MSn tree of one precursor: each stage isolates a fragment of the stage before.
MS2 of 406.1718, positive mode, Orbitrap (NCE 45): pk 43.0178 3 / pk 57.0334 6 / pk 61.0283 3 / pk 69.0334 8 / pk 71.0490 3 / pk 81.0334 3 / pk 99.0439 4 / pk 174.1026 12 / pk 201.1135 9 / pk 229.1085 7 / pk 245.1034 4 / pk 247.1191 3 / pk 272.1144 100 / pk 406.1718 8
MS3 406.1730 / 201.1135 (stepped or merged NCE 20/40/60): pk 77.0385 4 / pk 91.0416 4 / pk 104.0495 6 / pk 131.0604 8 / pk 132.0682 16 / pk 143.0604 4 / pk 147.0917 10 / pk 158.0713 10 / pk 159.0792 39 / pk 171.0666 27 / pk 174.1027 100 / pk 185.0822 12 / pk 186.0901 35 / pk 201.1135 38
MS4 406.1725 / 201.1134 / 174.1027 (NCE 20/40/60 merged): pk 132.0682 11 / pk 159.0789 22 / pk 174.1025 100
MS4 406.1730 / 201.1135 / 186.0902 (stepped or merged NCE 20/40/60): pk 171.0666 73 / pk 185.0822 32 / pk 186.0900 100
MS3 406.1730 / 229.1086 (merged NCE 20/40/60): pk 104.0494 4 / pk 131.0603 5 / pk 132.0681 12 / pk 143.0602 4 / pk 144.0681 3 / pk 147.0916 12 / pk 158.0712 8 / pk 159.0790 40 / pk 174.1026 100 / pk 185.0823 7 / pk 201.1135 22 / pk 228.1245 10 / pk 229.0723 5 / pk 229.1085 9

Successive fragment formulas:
C18H24N5O6+, minus C6H11NO5 gives C12H13N4O+
So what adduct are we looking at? [M+H]+
Best-fit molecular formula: C18H23N5O6
Proposed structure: Cc1cc2nc3c(=O)[nH]c(=O)nc-3n(CC(O)C(O)C(O)CO)c2cc1N(C)C
Title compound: Roseoflavin
